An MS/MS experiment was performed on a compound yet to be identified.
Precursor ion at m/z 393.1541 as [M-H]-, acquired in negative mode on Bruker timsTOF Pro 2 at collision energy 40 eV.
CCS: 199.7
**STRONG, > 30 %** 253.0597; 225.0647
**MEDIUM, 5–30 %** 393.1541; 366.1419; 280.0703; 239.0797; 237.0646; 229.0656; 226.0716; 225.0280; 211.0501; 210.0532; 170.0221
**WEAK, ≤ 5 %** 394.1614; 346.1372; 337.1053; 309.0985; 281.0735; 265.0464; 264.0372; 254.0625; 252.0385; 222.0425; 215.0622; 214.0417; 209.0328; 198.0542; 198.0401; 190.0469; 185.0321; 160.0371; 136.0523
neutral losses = CHN (hydrogen cyanide) to 366.1419
formula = C19H21F3N4O2
name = N-{5-ethyl-1-[3-(trifluoromethyl)phenyl]-1H-pyrazol-4-yl}-6-oxa-2-azaspiro[3.4]octane-2-carboxamide
smiles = CCc1c(NC(=O)N2CC3(CCOC3)C2)cnn1-c1cccc(C(F)(F)F)c1
